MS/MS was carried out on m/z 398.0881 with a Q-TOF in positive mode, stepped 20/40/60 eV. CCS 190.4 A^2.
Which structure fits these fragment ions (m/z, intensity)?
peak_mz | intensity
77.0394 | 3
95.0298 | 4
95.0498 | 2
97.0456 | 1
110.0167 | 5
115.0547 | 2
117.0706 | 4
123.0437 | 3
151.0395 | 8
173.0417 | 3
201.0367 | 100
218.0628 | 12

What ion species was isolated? [M+H]+. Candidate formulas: C18H15ClF3N3O2 (+0.8 ppm), C14H16F4N3O4P (-1.6 ppm), C18H17F2NO5S (+3.2 ppm), C15H21F2NO5S2 (-5.3 ppm), C14H19F3N3O3PS (-7.2 ppm); 187 CHNOPSFCl formulas within 10 ppm. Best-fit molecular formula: C18H17F2NO5S. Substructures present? amide, sulfone, methoxy, benzene ring. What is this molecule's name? 3-(difluoromethoxy)-N-(2,2-dioxo-3,4-dihydro-1H-2lambda6-benzothiopyran-4-yl)-4-methoxybenzamide. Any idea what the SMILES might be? COc1ccc(C(=O)NC2CS(=O)(=O)Cc3ccccc32)cc1OC(F)F.
